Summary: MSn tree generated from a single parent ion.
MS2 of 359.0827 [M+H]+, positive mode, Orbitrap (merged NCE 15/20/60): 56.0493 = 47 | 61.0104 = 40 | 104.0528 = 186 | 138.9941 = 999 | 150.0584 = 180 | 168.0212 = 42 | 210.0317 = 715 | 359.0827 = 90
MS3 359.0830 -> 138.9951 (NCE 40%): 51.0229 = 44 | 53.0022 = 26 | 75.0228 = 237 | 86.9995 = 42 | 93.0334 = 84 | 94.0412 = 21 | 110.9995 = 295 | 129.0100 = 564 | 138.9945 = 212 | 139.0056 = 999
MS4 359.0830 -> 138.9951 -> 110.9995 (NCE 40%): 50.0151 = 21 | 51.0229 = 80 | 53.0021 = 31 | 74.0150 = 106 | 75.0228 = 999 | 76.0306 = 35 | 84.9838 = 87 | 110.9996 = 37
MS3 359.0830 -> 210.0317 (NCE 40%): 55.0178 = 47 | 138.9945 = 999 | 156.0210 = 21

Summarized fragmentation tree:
C15H20ClN2O4S+ -(C8H16N2O3S)-> C7H4ClO+ -(CO)-> C6H4Cl+
C15H20ClN2O4S+ -(C5H11NO2S)-> C10H9ClNO2+
Question: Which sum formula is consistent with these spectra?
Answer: C15H19ClN2O4S
Question: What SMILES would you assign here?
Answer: CSCCC(NC(=O)CCNC(=O)c1ccc(Cl)cc1)C(=O)O
